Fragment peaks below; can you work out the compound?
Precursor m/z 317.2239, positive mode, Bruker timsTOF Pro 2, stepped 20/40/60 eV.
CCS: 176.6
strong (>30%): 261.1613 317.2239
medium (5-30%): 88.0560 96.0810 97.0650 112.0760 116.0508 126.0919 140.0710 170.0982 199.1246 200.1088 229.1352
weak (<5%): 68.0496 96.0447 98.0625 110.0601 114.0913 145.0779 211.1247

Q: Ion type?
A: [M+H]+
Q: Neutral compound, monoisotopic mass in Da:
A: 316.2162
Q: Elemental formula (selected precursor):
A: C16H30FN2O3+
Q: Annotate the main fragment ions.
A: 261.1613 C12H22FN2O3+, 229.1352 C11H18FN2O2+, 200.1088 C10H15FNO2+, 140.0710 C7H10NO2+, 97.0650 C6H9O+
Q: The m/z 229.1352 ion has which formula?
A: C11H18FN2O2+
Q: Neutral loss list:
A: C4H8 (butene) to 261.1613
Q: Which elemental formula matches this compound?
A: C16H29FN2O3
Q: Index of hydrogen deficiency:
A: 3
Q: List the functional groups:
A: amide; alcohol; methoxy; tertiary amine; piperidine; pyrrolidine
Q: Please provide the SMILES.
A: COC1(CO)CCN(C(=O)C2(F)CCN(C(C)(C)C)C2)CC1
